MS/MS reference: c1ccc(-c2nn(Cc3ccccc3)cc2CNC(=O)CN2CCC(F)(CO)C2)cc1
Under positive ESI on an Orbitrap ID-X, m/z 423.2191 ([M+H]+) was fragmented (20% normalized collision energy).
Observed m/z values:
mz	Abund	ion
91.054	2	C7H7+
132.082	5	C6H11FNO+
189.103	14	C8H14FN2O2+
235.123	6	C16H15N2+
247.123	100	C17H15N2+
273.124	3
423.220	3	C24H28FN4O2+
